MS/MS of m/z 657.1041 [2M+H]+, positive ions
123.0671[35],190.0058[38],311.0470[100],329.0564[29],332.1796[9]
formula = C13H14Cl2N4O2
fragments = 329.0564 C13H15Cl2N4O2+, 190.0058 C10H5ClNO+, 123.0671 C5H7N4+
smiles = Cc1n[nH]c(CC(=O)NC(CO)c2c(Cl)cccc2Cl)n1
instrument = Bruker timsTOF Pro 2
collision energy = 40 eV
ccs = 240.6
